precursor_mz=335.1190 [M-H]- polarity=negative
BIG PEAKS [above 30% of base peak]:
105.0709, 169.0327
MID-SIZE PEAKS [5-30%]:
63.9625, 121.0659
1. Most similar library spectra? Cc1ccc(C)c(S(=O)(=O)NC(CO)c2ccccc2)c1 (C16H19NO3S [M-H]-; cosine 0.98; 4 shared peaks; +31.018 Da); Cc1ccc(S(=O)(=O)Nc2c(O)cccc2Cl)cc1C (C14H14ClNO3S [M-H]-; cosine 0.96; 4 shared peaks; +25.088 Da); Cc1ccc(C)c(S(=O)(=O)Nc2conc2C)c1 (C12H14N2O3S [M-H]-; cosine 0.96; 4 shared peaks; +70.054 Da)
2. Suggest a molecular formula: C15H20N4O3S
3. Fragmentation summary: 169.0327 C8H9O2S-; 105.0709 C8H9-; 63.9625 O2S-
4. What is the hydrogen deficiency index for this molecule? 8
5. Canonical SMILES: CCc1cccc(S(=O)(=O)Nc2c(C(C)C)n[nH]c2C(N)=O)c1
6. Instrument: Bruker timsTOF Pro 2
7. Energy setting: 40 eV
8. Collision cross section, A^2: 174.7
